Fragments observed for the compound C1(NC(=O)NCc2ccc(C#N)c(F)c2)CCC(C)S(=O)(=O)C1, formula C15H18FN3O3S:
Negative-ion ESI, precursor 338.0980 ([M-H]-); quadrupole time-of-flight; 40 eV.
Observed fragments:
120.0251 100% C7H3FN- / 107.0175 39% C3H7O2S- / 78.9857 23% CH3O2S- / 129.0450 22% C8H5N2- / 63.9651 14% / 175.0320 10% C9H4FN2O- / 192.0601 9% / 127.0292 7% C8H3N2- / 74.0039 6% / 162.0541 5% / 100.0205 5% / 108.0459 5% C6H6NO- / 102.0340 5% C7H4N- / 147.0366 4% C8H4FN2- / 128.0390 4% / 133.0526 3% C8H7NO- / 175.0436 2% C7H11O3S-
CCS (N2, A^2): 180.1
